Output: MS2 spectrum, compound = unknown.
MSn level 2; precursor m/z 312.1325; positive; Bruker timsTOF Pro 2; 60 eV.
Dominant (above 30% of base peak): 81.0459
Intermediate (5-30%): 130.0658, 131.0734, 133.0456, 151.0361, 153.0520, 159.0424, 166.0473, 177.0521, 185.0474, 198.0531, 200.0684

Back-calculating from [M+H]+, 312.1325 - 1.0073 yields a neutral mass of 311.1252 Da.
Within 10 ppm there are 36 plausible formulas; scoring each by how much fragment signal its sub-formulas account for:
C10H22FN5OS2 +0.8 ppm, 77%
C15H16F3N3O +2.2 ppm, 81%
C8H19FN7O3P -6.0 ppm, 71%
Best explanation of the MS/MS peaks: C15H16F3N3O (+2.2 ppm, RDBE 8).
Annotated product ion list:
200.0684 C10H9F3N+, loss of C5H8N2O
198.0531 C10H7F3N+, loss of C5H10N2O
177.0521 C8H8F3O+, loss of C7H9N3
159.0424 C8H6F3+, loss of C7H11N3O
131.0734 C9H9N+, loss of C6H8F3N2O
Substructure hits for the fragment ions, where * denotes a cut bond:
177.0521 *OC(*)c1ccc(C(F)(F)F)cc1
159.0424 *C(*)c1ccc(C(F)(F)F)cc1
Verdict: FC(F)(F)c1ccc(C2CN(Cc3cc[nH]n3)CCO2)cc1 (formula C15H16F3N3O).
